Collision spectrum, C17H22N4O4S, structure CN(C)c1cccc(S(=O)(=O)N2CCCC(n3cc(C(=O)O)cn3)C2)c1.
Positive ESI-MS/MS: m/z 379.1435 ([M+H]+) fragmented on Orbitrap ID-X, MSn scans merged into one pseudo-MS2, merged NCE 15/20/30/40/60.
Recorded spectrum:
strong (>30%): 120.0806 267.1162 361.1326 379.1431
medium (5-30%): 138.0911 213.0692 119.0728 79.0540 42.0338 105.0571 134.0963 82.0649
